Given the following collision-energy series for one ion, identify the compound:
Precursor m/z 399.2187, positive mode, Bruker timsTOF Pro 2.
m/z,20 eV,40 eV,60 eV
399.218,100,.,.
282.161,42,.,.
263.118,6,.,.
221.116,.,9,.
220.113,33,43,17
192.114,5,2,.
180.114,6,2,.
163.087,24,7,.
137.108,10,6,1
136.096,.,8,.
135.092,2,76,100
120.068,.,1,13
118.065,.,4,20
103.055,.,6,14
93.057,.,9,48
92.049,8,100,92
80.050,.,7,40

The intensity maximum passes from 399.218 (C25H27N4O+) at low energy to 135.092 (C8H11N2+) at high energy.
Adduct	[M+H]+
Fragments	282.161 C17H20N3O+, 220.113 C16H14N+, 163.087 C9H11N2O+, 137.108 C8H13N2+, 135.092 C8H11N2+, 120.068 C7H8N2+, 118.065 C8H8N+, 103.055 C8H7+
Formula	C25H26N4O
Smiles	CCN(Cc1ccncc1)C(=O)NCC(c1ccccc1)c1c[nH]c2ccccc12
